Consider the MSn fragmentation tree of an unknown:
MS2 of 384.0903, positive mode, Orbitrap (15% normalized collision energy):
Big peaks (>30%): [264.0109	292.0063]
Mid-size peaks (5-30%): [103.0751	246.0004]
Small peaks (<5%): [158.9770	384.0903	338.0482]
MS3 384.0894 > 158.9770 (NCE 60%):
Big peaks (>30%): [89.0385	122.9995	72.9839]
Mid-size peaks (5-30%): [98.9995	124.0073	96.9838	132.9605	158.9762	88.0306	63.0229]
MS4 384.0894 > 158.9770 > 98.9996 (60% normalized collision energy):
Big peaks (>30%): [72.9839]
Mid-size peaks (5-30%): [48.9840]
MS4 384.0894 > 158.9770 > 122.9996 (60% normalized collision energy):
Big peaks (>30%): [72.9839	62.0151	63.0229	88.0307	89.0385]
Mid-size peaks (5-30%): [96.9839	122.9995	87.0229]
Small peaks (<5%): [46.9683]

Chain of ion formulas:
C15H25Cl2NO4P+ -(C8H20NO4P)-> C7H5Cl2+ -(C2HCl)-> C5H4Cl+
C15H25Cl2NO4P+ -(C8H20NO4P)-> C7H5Cl2+ -(ClH)-> C7H4Cl+
Adduct: [M+H]+
Elemental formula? C15H24Cl2NO4P
Is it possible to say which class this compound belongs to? Benzenoids > Benzene and substituted derivatives > Halobenzenes
Write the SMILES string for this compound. CCOC(OCC)P(=O)(O)CCCNCc1ccc(Cl)c(Cl)c1
